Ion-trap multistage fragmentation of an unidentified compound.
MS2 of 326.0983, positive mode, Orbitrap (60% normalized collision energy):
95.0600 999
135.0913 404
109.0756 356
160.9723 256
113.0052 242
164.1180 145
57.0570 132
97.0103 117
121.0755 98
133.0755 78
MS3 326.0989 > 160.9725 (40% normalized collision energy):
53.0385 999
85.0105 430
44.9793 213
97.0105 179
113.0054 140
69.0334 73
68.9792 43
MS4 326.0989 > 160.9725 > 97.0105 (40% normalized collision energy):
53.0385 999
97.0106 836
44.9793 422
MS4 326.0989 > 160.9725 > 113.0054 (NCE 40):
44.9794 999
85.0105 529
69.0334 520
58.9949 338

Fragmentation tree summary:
C14H20N3O2S2+ -(C9H15N3)-> C5H5O2S2+ -(O2S)-> C5H5S+
C14H20N3O2S2+ -(C9H15N3)-> C5H5O2S2+ -(OS)-> C5H5OS+
Adduct: [M+H]+
Formula: C14H19N3O2S2
Smiles: Cc1ccc(S(=O)(=O)N2CCCC(c3ccn(C)n3)C2)s1
